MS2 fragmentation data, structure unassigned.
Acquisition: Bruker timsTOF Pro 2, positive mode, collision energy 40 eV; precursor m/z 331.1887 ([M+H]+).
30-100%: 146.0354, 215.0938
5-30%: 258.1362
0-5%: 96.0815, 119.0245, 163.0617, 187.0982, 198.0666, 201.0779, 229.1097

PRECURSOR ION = C16H23N6O2+
FORMULA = C16H22N6O2
RDBE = 9
SMILES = CN(C)C(=O)CN1CCC(NC(=O)c2ccc3nncn3c2)CC1
